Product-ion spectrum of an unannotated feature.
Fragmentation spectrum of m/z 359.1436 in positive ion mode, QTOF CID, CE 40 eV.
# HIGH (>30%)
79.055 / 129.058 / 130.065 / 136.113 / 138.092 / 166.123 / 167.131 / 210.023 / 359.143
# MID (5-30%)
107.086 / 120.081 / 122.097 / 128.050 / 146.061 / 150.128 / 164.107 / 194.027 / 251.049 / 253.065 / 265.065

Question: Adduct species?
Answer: [M+H]+
Question: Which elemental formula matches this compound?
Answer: C19H22N2O3S
Question: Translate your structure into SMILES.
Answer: O=S(=O)(c1cccc2ccncc12)N1CCOC2(CC3CCC2C3)C1
